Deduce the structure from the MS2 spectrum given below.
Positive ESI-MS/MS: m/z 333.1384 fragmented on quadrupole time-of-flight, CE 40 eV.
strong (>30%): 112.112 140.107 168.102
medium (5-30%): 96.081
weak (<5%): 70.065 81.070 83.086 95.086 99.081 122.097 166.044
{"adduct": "[M+H]+", "neutral_mass": "332.1307", "precursor_ion": "C16H21N4O2S+", "fragments": "168.102 C9H14NO2+; 140.107 C8H14NO+; 112.112 C7H14N+", "formula": "C16H20N4O2S", "rdbe": "9", "groups": "amide; lactam; thiazole", "name": "2-(2-oxoazocan-1-yl)-N-[4-(1H-pyrrol-2-yl)-1,3-thiazol-2-yl]acetamide", "smiles": "O=C(CN1CCCCCCC1=O)Nc1nc(-c2ccc[nH]2)cs1"}
